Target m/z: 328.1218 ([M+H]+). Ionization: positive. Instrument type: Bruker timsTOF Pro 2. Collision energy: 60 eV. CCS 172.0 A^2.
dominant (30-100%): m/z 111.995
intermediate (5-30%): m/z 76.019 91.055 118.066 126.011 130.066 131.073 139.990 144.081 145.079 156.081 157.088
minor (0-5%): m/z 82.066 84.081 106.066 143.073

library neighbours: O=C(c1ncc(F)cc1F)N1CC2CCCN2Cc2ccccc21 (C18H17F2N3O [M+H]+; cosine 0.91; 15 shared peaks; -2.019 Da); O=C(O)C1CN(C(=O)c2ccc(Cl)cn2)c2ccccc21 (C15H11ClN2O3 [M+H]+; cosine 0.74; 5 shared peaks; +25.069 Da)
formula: C18H18ClN3O
fragments: 144.081 C10H10N+, 130.066 C9H8N+, 118.066 C8H8N+, 111.995 C5H3ClN+, 76.019 C5H2N+
diagnostic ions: 91.055 = benzyl/tropylium
smiles: O=C(c1ccc(Cl)cn1)N1CC2CCCN2Cc2ccccc21
